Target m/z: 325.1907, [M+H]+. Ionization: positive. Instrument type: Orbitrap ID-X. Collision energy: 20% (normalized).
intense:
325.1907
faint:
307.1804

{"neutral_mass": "324.1838", "formula": "C20H24N2O2", "precursor_ion": "C20H25N2O2+", "class": "Alkaloids and derivatives / Cinchona alkaloids", "smiles": "C=CC1CN2CCC1CC2C(O)c1ccnc2ccc(OC)cc12", "main_family": "Rubiaceae"}
